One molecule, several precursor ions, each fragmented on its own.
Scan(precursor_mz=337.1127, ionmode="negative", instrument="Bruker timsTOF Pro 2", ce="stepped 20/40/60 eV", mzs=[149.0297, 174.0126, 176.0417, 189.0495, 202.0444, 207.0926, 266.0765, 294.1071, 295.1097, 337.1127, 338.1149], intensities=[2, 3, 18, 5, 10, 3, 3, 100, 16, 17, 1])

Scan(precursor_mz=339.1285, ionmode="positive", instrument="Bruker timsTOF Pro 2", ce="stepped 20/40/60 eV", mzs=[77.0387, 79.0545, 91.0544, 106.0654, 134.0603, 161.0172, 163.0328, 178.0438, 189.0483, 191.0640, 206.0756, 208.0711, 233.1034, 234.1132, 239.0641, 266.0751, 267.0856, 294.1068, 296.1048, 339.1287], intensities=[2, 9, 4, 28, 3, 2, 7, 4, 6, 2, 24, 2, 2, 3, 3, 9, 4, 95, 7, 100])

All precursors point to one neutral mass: 338.1200 from 337.1127 as [M-H]-; 338.1212 from 339.1285 as [M+H]+.
formula: C18H18N4OS
fragments: from the [M+H]+ precursor, 294.1068 C17H16N3S+, 266.0751 C15H12N3S+, 206.0756 C10H12N3S+, 106.0654 C7H8N+, 79.0545 C6H7+
smiles: NC(=O)C(Nc1ncnc2sc3c(c12)CCCC3)c1ccccc1
